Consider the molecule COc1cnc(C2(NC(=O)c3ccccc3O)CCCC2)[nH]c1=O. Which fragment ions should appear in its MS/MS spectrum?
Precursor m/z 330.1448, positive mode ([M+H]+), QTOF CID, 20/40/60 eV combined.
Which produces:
mz = [193.099, 121.030, 330.145, 165.067, 178.074, 150.081, 210.124, 177.067, 163.051, 94.066]
ab = [100, 9, 7, 6, 4, 4, 3, 3, 3, 2]
annotation = ["C10H13N2O2+", "C7H5O2+", "C17H20N3O4+", "C8H9N2O2+", "C9H10N2O2+", "C8H10N2O+", "C10H16N3O2+", "C9H9N2O2+", "C8H7N2O2+", "C6H8N+"]
